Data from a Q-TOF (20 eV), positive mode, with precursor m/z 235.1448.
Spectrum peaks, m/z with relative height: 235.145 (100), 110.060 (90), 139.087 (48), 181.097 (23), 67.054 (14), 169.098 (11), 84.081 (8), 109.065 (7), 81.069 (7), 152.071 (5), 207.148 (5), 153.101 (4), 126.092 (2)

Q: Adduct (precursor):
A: [M+H-H2O]+
Q: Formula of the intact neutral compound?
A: C13H20N2O3
Q: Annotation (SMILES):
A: O=C(O)C(CNC(=O)N1CC2CC1C2)C1CCC1
